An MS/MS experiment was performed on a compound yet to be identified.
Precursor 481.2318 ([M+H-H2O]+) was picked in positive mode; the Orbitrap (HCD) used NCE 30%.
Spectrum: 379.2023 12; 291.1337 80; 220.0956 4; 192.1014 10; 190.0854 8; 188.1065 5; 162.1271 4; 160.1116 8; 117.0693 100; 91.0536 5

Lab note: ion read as [M+H-H2O]+, so M = 481.2318 + 17.0033 = 498.2351 Da.
Of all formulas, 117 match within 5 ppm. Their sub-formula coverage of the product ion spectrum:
C20H31FN8O6 +0.1 ppm, 100%
C21H35N6O6P -1.0 ppm, 100%
C27H34N2O7 -3.0 ppm, 100%
Candidate C27H34N2O7 preferred (-3.0 ppm, RDBE 12); candidates such as C20H31FN8O6 achieve the same coverage only with more heteroatom kinds.
Explained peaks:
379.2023 C23H27N2O3+, loss of C4H6O3
291.1337 C15H19N2O4+, loss of C12H14O2
192.1014 C11H14NO2+, loss of C16H19NO4
190.0854 C11H12NO2+, loss of C16H21NO4
188.1065 C12H14NO+, loss of C15H19NO5
160.1116 C11H14N+, loss of C16H19NO6
117.0693 C9H9+, loss of C18H24N2O6
Bond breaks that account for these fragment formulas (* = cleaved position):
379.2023 *C(CCc1ccccc1)NC(C)C(=O)N1Cc2cc(OC)c(OC)cc2CC1*
291.1337 *NC(C)C(=O)N1Cc2cc(OC)c(OC)cc2CC1C(*)=O
160.1116 *C(C)NC(*)CCc1ccccc1
117.0693 *C(*)CCc1ccccc1
Output: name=Moexipril; formula=C27H34N2O7; smiles=CCOC(=O)C(CCc1ccccc1)NC(C)C(=O)N1Cc2cc(OC)c(OC)cc2CC1C(=O)O
To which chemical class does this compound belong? Amino acids, peptides, and analogues
